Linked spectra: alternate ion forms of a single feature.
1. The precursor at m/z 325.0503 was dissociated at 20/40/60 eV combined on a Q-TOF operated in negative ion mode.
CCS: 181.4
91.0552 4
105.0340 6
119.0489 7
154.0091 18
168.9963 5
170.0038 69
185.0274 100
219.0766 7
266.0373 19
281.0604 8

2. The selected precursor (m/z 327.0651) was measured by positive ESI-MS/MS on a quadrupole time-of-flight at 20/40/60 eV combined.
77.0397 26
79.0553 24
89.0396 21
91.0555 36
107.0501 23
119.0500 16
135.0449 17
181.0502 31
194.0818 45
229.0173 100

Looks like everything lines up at 326.0576 from 325.0503 as [M-H]-; 326.0578 from 327.0651 as [M+H]+ neutral.
- State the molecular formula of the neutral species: C13H14N2O6S
- Assign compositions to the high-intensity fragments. from the [M-H]- precursor, 281.0604 C12H13N2O4S-, 266.0373 C11H10N2O4S-, 185.0274 C8H9O3S-, 170.0038 C7H6O3S-, 154.0091 C7H6O2S-
- Connectivity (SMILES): O=C(O)Cc1ccc(OC)c(S(=O)(=O)Nc2cnoc2C)c1
